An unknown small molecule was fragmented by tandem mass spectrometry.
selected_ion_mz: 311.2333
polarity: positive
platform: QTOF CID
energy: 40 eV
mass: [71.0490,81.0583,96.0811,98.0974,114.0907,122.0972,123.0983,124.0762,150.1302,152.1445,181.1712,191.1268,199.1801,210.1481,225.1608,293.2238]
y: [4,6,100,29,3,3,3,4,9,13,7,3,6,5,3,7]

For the [M+H]+ case the neutral comes to 311.2333 - 1.0073 = 310.2260 Da.
formula_candidates=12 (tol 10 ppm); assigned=C17H30N2O3; error=+1.2 ppm; rdbe=4
Main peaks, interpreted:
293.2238 C17H29N2O2+, loss of water (H2O)
199.1801 C11H23N2O+, loss of C6H8O2
181.1712 C11H21N2+, loss of C6H10O3
152.1445 C10H18N+, loss of C7H13NO3
98.0974 C6H12N+, loss of C11H19NO3
96.0811 C6H10N+, loss of C11H21NO3
81.0583 C5H7N+, loss of C12H24NO3
Result: 1-{4-hydroxy-4-[(piperidin-1-yl)methyl]piperidin-1-yl}-2-(oxolan-2-yl)ethan-1-one | C17H30N2O3 | C1CCOC1CC(=O)N1CCC(O)(CN2CCCCC2)CC1
Stereo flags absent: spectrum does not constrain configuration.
